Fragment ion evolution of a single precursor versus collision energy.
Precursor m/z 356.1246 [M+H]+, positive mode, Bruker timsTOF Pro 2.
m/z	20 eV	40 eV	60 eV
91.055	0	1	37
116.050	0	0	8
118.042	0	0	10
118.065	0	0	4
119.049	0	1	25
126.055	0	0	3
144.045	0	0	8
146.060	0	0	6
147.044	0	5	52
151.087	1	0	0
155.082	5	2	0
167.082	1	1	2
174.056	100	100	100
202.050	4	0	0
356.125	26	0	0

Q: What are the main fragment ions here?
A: 174.056 C10H8NO2+, 147.044 C9H7O2+, 119.049 C8H7O+, 91.055 C7H7+
Q: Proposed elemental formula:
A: C18H17N3O5
Q: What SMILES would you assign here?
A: Cc1ccc2c(c1)C(=O)N(CC(=O)N1CC3C(=O)N(C)C(=O)C3C1)C2=O
